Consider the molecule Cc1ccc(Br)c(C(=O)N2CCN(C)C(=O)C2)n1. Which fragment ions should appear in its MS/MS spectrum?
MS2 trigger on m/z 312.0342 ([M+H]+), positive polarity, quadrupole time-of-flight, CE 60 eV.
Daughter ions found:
big peaks (> 30 %): 90.035 [C6H4N+] 91.043 [C6H5N+] 142.950 169.961 [C6H5BrN+]
mid-size peaks (5–30 %): 105.928 196.971 [C7H6BrN2+]
small peaks (≤ 5 %): 105.055 116.934 197.956 [C7H5BrNO+]
Collision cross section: 155.2
